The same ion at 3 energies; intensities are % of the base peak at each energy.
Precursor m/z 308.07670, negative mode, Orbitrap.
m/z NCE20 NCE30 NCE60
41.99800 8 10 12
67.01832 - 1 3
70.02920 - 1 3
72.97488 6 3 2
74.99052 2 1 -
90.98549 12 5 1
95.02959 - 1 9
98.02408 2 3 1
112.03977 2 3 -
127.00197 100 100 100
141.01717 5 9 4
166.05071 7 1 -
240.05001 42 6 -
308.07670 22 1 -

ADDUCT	[M-H]-
FRAGMENTS	240.05001 C11H11FNO2S-, 127.00197 C6H4FS-, 41.99800 CNO-
FORMULA	C15H16FNO3S
SMILES	CC(O)(CNC(=O)CSc1ccc(F)cc1)c1ccco1
